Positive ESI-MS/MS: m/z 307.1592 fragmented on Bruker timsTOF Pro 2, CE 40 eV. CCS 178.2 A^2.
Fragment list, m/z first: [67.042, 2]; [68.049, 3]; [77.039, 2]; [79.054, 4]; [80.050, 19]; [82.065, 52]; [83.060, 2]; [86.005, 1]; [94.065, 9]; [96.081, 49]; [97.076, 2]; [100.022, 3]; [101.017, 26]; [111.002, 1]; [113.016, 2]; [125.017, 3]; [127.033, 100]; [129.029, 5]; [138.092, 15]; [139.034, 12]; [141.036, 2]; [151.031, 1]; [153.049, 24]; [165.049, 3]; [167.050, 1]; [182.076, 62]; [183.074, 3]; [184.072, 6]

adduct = [M+H]+
formula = C15H22N4OS
smiles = CC(C)(C)c1cnc(CN2CCN(c3nccs3)CC2)o1
